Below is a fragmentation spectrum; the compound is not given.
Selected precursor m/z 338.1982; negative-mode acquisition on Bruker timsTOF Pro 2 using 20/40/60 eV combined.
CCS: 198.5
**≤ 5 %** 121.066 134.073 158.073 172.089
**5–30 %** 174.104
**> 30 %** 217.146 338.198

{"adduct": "[M-H]-", "formula": "C19H25N5O", "smiles": "Cc1cc(C)c(C(=O)N2CC(c3nc(C4CC4)n[nH]3)C(C3CC3)C2)[nH]1"}
